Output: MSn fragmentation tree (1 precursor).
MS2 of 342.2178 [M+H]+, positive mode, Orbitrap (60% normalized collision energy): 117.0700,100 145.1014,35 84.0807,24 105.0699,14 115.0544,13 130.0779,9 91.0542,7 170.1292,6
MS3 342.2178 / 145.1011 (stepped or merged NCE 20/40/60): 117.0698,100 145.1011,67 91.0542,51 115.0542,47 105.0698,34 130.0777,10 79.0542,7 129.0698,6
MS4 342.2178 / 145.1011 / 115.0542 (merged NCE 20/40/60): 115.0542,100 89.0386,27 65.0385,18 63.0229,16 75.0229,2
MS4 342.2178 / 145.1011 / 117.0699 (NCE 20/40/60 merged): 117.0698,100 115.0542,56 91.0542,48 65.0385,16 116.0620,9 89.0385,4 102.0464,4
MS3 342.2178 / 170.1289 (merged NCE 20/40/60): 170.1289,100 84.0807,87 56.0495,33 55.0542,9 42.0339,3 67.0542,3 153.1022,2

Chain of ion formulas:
C20H28N3O2+, minus C9H15N3O2 gives C11H13+, minus C2H6 gives C9H7+
C20H28N3O2+, minus C9H15N3O2 gives C11H13+, minus C2H4 gives C9H9+
C20H28N3O2+, minus C12H12O gives C8H16N3O+
Formula	C20H27N3O2
Smiles	Cc1ccccc1C1(C(=O)N2CCCC(N3CCNC3=O)C2)CCC1
